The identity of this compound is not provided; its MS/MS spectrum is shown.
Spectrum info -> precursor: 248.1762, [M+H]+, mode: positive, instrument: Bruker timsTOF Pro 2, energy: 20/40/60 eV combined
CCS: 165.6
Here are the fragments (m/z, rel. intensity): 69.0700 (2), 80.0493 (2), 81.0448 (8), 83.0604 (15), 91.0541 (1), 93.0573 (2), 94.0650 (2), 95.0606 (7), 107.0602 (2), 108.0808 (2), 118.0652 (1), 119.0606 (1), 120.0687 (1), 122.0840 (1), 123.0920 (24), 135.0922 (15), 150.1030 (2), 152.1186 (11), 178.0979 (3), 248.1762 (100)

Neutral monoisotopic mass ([M+H]+): 248.1762 - 1.0073 = 247.1689 Da
10 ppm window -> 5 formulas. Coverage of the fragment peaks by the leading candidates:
C14H21N3O +1.9 ppm, 98%
C11H22FN3O2 -2.8 ppm, 17%
C12H26NO2P -4.8 ppm, 2%
C7H18FN9 +8.1 ppm, 95%
Fragments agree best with C14H21N3O, which has 6 rings plus double bonds and a +1.9 ppm error.
MS2 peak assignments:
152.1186 C8H14N3+, loss of C6H8O
135.0922 C8H11N2+, loss of C6H11NO
123.0920 C7H11N2+, loss of C7H11NO
95.0606 C5H7N2+, loss of C9H15NO
83.0604 C4H7N2+, loss of C10H15NO
81.0448 C4H5N2+, loss of C10H17NO
Fragmentation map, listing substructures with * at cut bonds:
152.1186 *N1Cc2cn[nH]c2C(C)(C)C1
135.0922 *Cc1cn[nH]c1C(C)(C)C*
83.0604 *Cc1cn[nH]c1*
81.0448 *Cc1cn[nH]c1*
Spectrum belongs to 2-cyclopropyl-1-{7,7-dimethyl-1H,4H,5H,6H,7H-pyrazolo[4,3-c]pyridin-5-yl}propan-1-one (C14H21N3O); structure given as CC(C(=O)N1Cc2cn[nH]c2C(C)(C)C1)C1CC1.
